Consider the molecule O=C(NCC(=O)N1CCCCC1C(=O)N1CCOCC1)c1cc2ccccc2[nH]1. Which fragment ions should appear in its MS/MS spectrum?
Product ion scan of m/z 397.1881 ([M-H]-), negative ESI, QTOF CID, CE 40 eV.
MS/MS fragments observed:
310.1213 66 C17H16N3O3-
292.1096 100 C17H14N3O2-
290.0927 3
266.1301 9 C16H16N3O-
250.0599 2 C14H8N3O2-
249.1042 4
199.0520 23 C11H7N2O2-
193.0629 19 C9H9N2O3-
177.0661 8 C9H9N2O2-
171.0566 17 C10H7N2O-
167.0831 58 C8H11N2O2-
159.0567 5 C9H7N2O-
155.0618 4 C10H7N2-
141.0457 2 C9H5N2-
128.0717 5 C6H10NO2-
116.0508 22 C8H6N-
CCS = 193.3
